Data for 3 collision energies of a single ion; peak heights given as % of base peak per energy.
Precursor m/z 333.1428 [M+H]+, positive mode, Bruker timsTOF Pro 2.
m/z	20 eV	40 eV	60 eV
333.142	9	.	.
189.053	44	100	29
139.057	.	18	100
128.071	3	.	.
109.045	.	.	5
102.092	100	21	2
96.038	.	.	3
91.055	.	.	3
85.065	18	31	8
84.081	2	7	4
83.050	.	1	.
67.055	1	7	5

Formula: C15H19F3N2O3
Smiles: COc1ccc(C(NC(=O)NCC2CCCO2)C(F)(F)F)cc1
